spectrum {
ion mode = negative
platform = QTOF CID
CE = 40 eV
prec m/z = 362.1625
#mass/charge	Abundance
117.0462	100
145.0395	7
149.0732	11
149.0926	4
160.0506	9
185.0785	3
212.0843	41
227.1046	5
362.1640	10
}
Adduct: [M-H]-
Neutral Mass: 363.1695
Formula: C20H21N5O2
Smiles: O=C(CCc1cccnc1)NC1CCN(C(=O)c2cccc3[nH]ncc23)C1
Name: N-[(3R)-1-(1H-indazole-4-carbonyl)pyrrolidin-3-yl]-3-(pyridin-3-yl)propanamide
